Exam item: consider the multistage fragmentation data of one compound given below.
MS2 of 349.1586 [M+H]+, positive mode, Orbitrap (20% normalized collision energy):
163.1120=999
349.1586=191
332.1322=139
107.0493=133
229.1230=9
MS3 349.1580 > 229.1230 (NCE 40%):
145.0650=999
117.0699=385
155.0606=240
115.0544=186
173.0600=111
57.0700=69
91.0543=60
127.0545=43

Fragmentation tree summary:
C18H25N2O3S+ -(C3H8N2OS)-> C15H17O2+
Q: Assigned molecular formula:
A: C18H24N2O3S
Q: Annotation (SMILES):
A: CCCCOc1ccc(CCC=C2SC(=O)N(CCN)C2=O)cc1
